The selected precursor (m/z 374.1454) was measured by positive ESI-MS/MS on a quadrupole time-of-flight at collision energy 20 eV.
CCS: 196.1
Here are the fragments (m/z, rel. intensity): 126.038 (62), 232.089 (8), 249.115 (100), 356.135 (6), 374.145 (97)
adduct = [M+H]+
precursor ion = C18H21FN5OS+
formula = C18H20FN5OS
smiles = c1cccc(-n2nc(C(=O)NCCc3ncc(C)s3)nc2CCC)c1F
